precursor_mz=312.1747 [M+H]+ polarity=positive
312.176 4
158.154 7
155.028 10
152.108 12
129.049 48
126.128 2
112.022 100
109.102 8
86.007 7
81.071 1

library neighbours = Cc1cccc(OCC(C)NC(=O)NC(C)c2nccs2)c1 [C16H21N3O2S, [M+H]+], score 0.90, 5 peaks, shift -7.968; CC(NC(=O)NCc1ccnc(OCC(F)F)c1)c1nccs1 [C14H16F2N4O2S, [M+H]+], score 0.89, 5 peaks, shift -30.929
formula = C15H25N3O2S
smiles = COCCC1(CNC(=O)NC(C)c2nccs2)CCCC1
instrument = Bruker timsTOF Pro 2
collision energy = stepped 20/40/60 eV
ccs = 171.6
